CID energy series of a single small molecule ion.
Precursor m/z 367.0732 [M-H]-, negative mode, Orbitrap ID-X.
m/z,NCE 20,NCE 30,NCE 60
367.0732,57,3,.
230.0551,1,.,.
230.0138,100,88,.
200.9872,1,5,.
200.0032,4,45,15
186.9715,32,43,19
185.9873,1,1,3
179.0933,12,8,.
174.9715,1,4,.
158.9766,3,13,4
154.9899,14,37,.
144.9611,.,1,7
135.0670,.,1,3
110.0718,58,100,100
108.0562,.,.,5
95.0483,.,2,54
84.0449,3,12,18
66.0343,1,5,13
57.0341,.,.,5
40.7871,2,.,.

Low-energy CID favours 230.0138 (C10H10Cl2NO-), whereas high-energy CID favours 110.0718 (C5H8N3-).
1. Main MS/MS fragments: 230.0138 C10H10Cl2NO-; 200.0032 C9H8Cl2N-; 186.9715 C8H5Cl2O-; 179.0933 C8H11N4O-; 158.9766 C7H5Cl2-; 110.0718 C5H8N3-; 95.0483 C4H5N3-; 84.0449 C4H6NO-
2. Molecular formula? C16H18Cl2N4O2
3. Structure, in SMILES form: Cc1cc(NC(=O)N2CCOC(c3ccc(Cl)c(Cl)c3)C2)n(C)n1
